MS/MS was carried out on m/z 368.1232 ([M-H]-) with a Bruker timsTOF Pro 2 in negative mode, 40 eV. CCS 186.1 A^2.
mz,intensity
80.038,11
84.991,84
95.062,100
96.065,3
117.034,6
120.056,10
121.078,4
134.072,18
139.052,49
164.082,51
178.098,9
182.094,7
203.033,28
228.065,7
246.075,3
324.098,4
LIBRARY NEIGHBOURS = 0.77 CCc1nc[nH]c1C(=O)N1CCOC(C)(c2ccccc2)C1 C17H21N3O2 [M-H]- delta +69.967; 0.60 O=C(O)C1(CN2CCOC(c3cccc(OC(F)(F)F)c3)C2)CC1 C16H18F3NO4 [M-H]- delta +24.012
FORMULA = C17H18F3N3O3
RDBE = 9
SMILES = CCc1nc[nH]c1C(=O)N1CCOC(c2cccc(OC(F)(F)F)c2)C1
NAME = 4-(4-ethyl-1H-imidazole-5-carbonyl)-2-[3-(trifluoromethoxy)phenyl]morpholine
